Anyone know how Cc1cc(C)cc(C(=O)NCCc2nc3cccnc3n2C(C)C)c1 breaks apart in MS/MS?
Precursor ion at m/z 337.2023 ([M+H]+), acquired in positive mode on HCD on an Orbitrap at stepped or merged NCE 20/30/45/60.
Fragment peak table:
mz	I(rel)	assignment
105.069	5	C8H9+
133.064	18	C9H9O+
146.071	100	C8H8N3+
188.118	44	C11H14N3+
226.134	5
269.176	20
295.155	11	C17H19N4O+
337.202	80	C20H25N4O+
